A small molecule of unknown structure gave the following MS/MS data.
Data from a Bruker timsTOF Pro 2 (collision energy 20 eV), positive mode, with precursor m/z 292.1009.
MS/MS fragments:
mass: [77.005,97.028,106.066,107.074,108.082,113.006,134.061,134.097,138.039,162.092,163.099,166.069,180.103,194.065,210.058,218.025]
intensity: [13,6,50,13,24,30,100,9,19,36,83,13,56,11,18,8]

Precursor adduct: [M+H]+
Determine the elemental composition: C15H17NO3S
Assigned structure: Cc1occc1S(=O)C(C)C(=O)Nc1ccccc1C
